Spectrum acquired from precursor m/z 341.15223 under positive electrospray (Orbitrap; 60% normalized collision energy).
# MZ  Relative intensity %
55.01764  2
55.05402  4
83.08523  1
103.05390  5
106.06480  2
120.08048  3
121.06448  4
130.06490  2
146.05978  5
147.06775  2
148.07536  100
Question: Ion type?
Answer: [M+H]+
Question: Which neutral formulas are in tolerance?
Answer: C10H25N6O3PS (+0.9 ppm), C11H22ClF5N4 (-1.1 ppm), C16H24N2O4S (-2.1 ppm), C24H20O2 (-4.0 ppm), C9H24N8O2S2 (-4.1 ppm); 31 CHNOPSFCl formulas within 5 ppm
Question: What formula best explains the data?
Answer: C16H24N2O4S
Question: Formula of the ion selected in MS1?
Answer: C16H25N2O4S+
Question: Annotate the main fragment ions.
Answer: 148.07536 C9H10NO+, 146.05978 C9H8NO+, 121.06448 C8H9O+, 120.08048 C8H10N+, 103.05390 C8H7+, 55.05402 C4H7+
Question: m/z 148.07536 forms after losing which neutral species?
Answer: C7H15NO3S
Question: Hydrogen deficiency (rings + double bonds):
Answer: 6
Question: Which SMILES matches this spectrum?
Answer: CN(C1CCCCC1)S(=O)(=O)Nc1cccc(CCC(=O)O)c1
